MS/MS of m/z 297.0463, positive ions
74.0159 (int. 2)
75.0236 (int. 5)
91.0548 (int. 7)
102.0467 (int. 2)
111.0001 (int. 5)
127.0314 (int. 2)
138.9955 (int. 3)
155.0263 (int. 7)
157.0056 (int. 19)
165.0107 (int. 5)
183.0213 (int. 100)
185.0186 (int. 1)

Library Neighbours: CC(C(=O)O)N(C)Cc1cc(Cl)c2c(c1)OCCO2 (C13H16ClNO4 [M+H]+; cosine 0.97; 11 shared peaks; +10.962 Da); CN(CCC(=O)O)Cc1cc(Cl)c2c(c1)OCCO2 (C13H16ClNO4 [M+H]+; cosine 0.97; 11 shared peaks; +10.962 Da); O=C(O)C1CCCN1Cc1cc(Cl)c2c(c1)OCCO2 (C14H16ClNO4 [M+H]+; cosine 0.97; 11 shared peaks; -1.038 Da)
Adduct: [M+H]+
Formula: C13H13ClN2O2S
Fragments: 183.0213 C9H8ClO2+; 157.0056 C7H6ClO2+; 155.0263 C8H8ClO+
Diagnostic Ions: 91.0548 = benzyl/tropylium
Rdbe: 8
Groups: secondary amine, benzene ring, thiazole, aryl chloride
Smiles: Clc1cc(CNCc2cncs2)cc2c1OCCO2
Instrument: Bruker timsTOF Pro 2
Collision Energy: stepped 20/40/60 eV
Ccs: 168.4
